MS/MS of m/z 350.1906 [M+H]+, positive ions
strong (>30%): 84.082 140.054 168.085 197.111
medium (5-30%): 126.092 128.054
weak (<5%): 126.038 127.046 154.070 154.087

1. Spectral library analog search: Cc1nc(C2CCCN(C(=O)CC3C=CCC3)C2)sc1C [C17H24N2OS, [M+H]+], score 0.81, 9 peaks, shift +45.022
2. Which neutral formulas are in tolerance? C18H27N3O2S (+2.7 ppm), C15H25F2N3O4 (+5.8 ppm), C17H26F3NO3 (-9.0 ppm); 38 CHNOPSFCl formulas within 10 ppm
3. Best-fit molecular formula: C18H27N3O2S
4. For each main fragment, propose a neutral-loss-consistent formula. 197.111 C10H17N2S+; 168.085 C9H14NS+; 84.082 C5H10N+
5. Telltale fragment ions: 84.082 = tetrahydropyridinium (piperidine type)
6. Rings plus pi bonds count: 7
7. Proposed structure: CC(=O)NC1(C(=O)N2CCCC(c3nc(C)c(C)s3)C2)CCCC1
8. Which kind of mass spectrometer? Bruker timsTOF Pro 2
9. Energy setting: 40 eV
10. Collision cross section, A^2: 176.4
